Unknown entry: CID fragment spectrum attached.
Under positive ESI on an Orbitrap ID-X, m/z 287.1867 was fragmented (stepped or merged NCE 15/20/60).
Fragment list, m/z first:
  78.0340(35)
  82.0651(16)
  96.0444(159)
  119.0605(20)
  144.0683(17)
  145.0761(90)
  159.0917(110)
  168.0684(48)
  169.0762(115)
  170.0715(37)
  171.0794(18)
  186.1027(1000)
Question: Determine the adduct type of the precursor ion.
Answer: [M+H]+
Question: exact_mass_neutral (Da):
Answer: 286.1794
Question: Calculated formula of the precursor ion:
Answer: C16H23N4O+
Question: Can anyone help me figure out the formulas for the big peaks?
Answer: 186.1027 C11H12N3+, 169.0762 C11H9N2+, 168.0684 C11H8N2+, 159.0917 C10H11N2+, 145.0761 C9H9N2+
Question: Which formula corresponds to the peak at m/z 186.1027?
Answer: C11H12N3+
Question: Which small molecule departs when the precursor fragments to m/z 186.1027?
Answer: C5H11NO
Question: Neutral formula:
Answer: C16H22N4O
Question: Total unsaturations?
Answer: 8
Question: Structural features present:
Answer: secondary amine; pyridine; pyrazole
Question: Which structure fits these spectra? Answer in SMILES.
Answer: Cc1nn(-c2ccccn2)c(C)c1CNCC1CCCO1
